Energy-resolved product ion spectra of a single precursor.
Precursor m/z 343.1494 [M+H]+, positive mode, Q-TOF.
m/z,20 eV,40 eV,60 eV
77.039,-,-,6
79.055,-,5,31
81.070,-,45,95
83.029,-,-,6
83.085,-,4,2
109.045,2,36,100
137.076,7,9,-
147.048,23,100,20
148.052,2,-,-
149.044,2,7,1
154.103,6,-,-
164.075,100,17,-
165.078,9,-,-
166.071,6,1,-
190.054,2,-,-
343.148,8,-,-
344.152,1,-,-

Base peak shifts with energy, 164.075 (C6H14NO2S+) first, then 109.045 (C7H6F+) at the top of the ramp.
Elemental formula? C16H23FN2O3S. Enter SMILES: CC(Cc1ccc(F)cc1)NC(=O)NCC1CCS(=O)(=O)CC1.
